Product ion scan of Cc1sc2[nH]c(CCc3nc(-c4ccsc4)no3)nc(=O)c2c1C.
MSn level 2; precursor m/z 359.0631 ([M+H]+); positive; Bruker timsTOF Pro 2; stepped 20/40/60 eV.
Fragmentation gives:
- above 30% of base peak: 207.059	235.055	359.063
- 5-30%: 126.038	154.033	166.033	189.050	193.044
CCS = 180.0
